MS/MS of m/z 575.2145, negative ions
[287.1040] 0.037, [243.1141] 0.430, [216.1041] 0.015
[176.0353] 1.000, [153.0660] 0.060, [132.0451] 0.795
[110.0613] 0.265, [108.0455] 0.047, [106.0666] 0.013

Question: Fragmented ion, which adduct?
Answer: [2M-H]-
Question: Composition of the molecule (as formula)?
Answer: C15H16N2O4
Question: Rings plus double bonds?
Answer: 9
Question: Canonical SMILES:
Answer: C1CC(C#N)(C(=O)Nc2ccc(C)c(C(=O)O)c2)CCO1
Question: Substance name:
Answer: 5-(4-cyanooxane-4-amido)-2-methylbenzoic acid
Question: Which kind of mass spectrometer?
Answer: Bruker timsTOF Pro 2
Question: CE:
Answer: 60 eV
Question: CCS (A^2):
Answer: 238.0
